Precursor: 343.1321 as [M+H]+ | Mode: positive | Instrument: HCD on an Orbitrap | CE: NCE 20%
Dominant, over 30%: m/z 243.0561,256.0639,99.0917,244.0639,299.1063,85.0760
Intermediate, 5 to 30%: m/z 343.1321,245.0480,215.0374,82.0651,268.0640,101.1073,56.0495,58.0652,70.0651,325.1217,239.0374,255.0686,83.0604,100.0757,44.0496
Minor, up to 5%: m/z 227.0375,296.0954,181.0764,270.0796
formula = C18H19ClN4O
name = Clozapine N-oxide
smiles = C[N+]1([O-])CCN(C2=Nc3cc(Cl)ccc3Nc3ccccc32)CC1
